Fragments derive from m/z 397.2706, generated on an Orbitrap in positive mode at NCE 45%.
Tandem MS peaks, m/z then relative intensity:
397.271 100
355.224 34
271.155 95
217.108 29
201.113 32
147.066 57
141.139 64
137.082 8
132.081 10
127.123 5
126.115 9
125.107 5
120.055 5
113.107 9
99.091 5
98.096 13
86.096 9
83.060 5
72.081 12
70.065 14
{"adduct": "[M+H]+", "formula": "C22H32N6O", "smiles": "CC(C)N1CCN(CC#CCOC2CCN(c3ccc4nccn4n3)CC2)CC1"}
